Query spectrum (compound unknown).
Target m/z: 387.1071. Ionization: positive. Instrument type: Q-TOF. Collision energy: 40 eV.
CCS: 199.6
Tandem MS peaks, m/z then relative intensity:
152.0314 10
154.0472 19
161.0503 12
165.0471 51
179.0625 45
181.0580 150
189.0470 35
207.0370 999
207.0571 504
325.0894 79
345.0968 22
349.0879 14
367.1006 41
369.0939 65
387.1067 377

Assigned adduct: [M+H]+. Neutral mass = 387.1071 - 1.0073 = 386.0998 Da.
Accurate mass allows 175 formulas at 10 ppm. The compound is C19H13F3N4O2 (+2.0 ppm, 14 rings plus double bonds).
Identify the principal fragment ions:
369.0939 C19H12F3N4O+, loss of water (H2O)
367.1006 C19H13F2N4O2+, loss of hydrogen fluoride (FH)
325.0894 C17H11F2N4O+, loss of C2H3FO
207.0571 C10H8FN2O2+, loss of C9H6F2N2
Substructures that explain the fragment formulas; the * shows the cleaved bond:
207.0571 *C(=O)Nc1cc2c(cc1F)NC(=O)CC2
This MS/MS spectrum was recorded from C1(=O)CCc2cc(NC(=O)c3ccn(-c4ccc(F)cc4F)n3)c(F)cc2N1, which has the formula C19H13F3N4O2.
